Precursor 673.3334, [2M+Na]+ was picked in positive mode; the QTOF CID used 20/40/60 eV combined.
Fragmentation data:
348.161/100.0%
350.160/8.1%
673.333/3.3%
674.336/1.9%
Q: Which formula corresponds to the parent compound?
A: C17H27NO3S
Q: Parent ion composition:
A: C34H54N2NaO6S2+
